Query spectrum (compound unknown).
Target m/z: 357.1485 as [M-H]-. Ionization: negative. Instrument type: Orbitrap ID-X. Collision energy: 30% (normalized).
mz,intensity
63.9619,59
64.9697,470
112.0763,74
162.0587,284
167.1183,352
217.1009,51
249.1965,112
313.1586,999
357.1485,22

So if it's [M-H]-, the molecule itself is 357.1485 + 1.0073 = 358.1558 Da.
Q: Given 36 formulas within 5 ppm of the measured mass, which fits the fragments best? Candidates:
C14H28F2N2O2S2 -0.7 ppm, 95%
C16H26N2O5S -1.3 ppm, 100%
C14H20F2N6O3 -2.0 ppm, 73%
C13H27FN2O6S -4.5 ppm, 95%
Note: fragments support C16H26N2O5S best. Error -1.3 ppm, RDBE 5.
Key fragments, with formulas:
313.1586 C15H25N2O3S-, loss of carbon dioxide (CO2)
217.1009 C9H17N2O2S-, loss of C7H8O3
162.0587 C6H12NO2S-, loss of C10H13NO3
112.0763 C6H10NO-, loss of C10H15NO4S
64.9697 HO2S-, loss of C16H24N2O3
63.9619 O2S-, loss of C16H25N2O3
Assign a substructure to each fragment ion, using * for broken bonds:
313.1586 *C1CCN(S(=O)(=O)C2CN(C(=O)C3CCCC3)C2)C1CC
217.1009 *C1CCN(S(=O)(=O)C2CN(*)C2)C1CC
162.0587 *C1CCN(S(*)(=O)=O)C1CC
112.0763 *N(*)C(=O)C1CCCC1
Hit: 1-[(1-cyclopentanecarbonylazetidin-3-yl)sulfonyl]-2-ethylpyrrolidine-3-carboxylic acid, C16H26N2O5S, C(=O)(C1CCCC1)N1CC(S(=O)(=O)N2CCC(C(=O)O)C2CC)C1
